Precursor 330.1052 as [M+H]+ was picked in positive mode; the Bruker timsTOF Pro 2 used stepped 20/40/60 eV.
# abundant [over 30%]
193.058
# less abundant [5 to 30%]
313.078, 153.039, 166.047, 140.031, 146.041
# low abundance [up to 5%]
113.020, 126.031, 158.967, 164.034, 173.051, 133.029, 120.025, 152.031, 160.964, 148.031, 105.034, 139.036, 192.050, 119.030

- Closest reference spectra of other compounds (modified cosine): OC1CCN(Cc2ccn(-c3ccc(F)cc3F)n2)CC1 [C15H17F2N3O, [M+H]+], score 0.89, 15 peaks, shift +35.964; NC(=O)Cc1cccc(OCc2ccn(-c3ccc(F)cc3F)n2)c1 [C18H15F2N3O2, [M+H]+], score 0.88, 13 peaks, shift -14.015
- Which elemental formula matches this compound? C17H13F2N3O2
- Which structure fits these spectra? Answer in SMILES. c1cc(COc2ccccc2C(N)=O)nn1-c1ccc(F)cc1F
